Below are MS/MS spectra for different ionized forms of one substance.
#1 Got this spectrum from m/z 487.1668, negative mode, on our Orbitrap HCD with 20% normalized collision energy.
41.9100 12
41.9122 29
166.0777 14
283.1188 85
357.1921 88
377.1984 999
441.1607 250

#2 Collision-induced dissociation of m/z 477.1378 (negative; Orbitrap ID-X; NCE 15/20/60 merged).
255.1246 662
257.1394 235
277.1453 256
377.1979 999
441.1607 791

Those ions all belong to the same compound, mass 442.1686 from 487.1668 as [M+HCOO]-; 442.1684 from 477.1378 as [M+Cl]-.
FORMULA	C19H27FN4O5S
FRAGMENTS	from the [M+Cl]- precursor, 441.1607 C19H26FN4O5S-; 377.1979 C19H26FN4O3-; 255.1246 C14H15N4O-
SMILES	CN1c2cc(F)c(NC(=O)C3CCCN(C(=O)OC(C)(C)C)C3)cc2N(C)S1(=O)=O
